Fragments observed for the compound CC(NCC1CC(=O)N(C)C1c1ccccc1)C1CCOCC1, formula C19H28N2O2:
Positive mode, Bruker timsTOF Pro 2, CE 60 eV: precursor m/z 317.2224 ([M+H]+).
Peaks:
mz,intensity,formula
67.0544,140,C5H7+
91.0545,999,C7H7+
95.0856,130,C7H11+
111.0803,88,C7H11O+
115.0543,176,C9H7+
117.0705,385,C9H9+
127.0542,113,C10H7+
129.0703,95,C10H9+
Ion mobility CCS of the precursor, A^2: 176.1
